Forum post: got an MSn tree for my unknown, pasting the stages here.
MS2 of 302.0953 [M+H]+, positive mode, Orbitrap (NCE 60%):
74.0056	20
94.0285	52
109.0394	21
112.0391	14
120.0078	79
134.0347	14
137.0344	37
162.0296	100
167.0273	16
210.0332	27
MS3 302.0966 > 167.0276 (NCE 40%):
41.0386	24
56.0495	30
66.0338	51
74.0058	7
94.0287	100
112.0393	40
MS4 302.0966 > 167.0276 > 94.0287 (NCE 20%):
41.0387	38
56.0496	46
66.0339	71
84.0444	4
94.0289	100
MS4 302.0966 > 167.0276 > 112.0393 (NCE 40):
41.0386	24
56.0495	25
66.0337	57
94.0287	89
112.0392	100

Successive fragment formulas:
C15H16N3O2S+ -(C8H9NO)-> C7H7N2OS+
formula: C15H15N3O2S
smiles: c12[nH]c(SC)nc(=O)c1C(c1ccc(C)cc1)CC(=O)N2
